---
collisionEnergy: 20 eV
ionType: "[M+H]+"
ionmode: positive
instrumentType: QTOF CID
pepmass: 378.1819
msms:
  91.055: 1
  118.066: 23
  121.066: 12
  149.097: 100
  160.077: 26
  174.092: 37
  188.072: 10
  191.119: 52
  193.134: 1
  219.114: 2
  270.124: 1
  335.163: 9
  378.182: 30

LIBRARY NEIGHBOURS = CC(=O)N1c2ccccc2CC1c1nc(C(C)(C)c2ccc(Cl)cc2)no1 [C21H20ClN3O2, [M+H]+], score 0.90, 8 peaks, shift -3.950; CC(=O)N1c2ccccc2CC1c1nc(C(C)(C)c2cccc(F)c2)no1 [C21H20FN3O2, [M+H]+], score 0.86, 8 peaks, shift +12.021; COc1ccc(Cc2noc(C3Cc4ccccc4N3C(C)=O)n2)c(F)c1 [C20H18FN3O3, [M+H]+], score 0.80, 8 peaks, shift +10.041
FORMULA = C22H23N3O3
RDBE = 13
SMILES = COc1ccccc1C(C)(C)c1noc(C2Cc3ccccc3N2C(C)=O)n1
